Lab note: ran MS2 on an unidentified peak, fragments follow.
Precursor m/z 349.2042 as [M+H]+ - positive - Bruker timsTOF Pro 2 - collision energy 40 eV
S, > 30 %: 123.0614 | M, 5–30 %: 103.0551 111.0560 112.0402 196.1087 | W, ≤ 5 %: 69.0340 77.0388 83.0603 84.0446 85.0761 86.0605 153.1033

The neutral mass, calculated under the [M+H]+ assumption, is 349.2042 - 1.0073 = 348.1969 Da.
Accurate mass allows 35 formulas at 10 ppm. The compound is C18H25FN4O2 (+2.2 ppm, 8 rings plus double bonds).
Explained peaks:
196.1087 C9H14N3O2+, loss of C9H12FN
123.0614 C8H8F+, loss of C10H18N4O2
77.0388 C6H5+, loss of C12H21FN4O2; phenyl
69.0340 C4H5O+, loss of C14H21FN4O
Substructure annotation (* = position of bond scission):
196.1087 *C(=O)NCCCc1nc(C(C)C)no1
123.0614 *C(C)c1ccccc1F
77.0388 *c1ccccc1*
Note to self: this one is CC(C)c1noc(CCCNC(=O)N(C)C(C)c2ccccc2F)n1, C18H25FN4O2.
